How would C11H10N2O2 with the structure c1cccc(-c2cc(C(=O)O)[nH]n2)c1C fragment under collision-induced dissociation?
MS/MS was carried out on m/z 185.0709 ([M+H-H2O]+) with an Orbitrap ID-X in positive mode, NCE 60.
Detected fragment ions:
"peak_mz","RelativeIntensity","Ion"
"77.0382","13","C6H5+"
"90.0461","16","C7H6+"
"91.0539","15","C7H7+"
"95.0488","51",""
"103.0539","100",""
"105.0444","12",""
"117.0572","15",""
"128.0618","44",""
"130.0647","12",""
